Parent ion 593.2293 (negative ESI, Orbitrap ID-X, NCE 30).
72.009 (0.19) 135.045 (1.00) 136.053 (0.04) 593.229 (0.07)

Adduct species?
[M-H]-
Neutral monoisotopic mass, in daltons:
594.2366
Formula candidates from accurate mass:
C35H34N2O7 (0.0 ppm), C27H35F5N2O7 (+0.2 ppm), C19H39F5N4O9S (+1.3 ppm), C28H46Cl2FN2O2PS (-2.2 ppm), C20H38F4N8O4S2 (-4.7 ppm); 313 CHNOPSFCl formulas within 5 ppm
Which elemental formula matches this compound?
C35H34N2O7
Assigned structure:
c1(C)cc(CNC(CO)C(=O)O)c(OCc2cccc(C#N)c2)cc1OCc1cccc(-c2ccc3c(c2)OCCO3)c1C
